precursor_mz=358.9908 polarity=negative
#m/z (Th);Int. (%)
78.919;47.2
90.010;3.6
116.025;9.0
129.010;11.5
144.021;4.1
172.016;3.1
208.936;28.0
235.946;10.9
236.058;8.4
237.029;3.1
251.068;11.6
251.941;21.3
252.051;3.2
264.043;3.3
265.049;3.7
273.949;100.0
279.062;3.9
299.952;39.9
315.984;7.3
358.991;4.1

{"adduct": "[M-H]-", "formula": "C13H9BrN6O2", "precursor_ion": "C13H8BrN6O2-", "diagnostic_ions": "78.919 = bromide", "name": "6-bromo-4-[3-(1-methyl-1H-pyrazol-4-yl)-1,2,4-oxadiazol-5-yl]-2,3-dihydro-1H-1,3-benzodiazol-2-one", "smiles": "c1c(Br)cc2[nH]c(=O)[nH]c2c1-c1nc(-c2cnn(C)c2)no1", "instrument": "Bruker timsTOF Pro 2", "collision_energy": "40 eV", "ccs": "176.2"}
